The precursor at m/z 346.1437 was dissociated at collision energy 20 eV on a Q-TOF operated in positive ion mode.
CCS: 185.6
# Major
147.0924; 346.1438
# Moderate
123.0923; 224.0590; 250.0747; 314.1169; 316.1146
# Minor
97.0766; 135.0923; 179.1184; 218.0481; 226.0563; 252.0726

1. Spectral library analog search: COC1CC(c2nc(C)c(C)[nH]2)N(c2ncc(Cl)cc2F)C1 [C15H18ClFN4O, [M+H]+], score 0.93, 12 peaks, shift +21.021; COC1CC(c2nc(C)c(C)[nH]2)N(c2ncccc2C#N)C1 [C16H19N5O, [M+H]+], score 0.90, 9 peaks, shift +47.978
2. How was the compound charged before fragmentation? [M+H]+
3. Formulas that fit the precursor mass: C17H20ClN5O (+2.3 ppm), C17H28ClNS2 (+3.6 ppm), C10H25ClN5O4P (+9.1 ppm); 63 CHNOPSFCl formulas within 10 ppm
4. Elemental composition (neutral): C17H20ClN5O
5. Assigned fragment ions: 314.1169 C16H17ClN5+; 250.0747 C12H13ClN3O+; 224.0590 C10H11ClN3O+; 147.0924 C9H11N2+; 135.0923 C8H11N2+; 123.0923 C7H11N2+; 97.0766 C5H9N2+
6. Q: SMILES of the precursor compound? C1(OC)CC(c2nc(C)c(C)[nH]2)N(c2ncc(Cl)c(C)c2C#N)C1
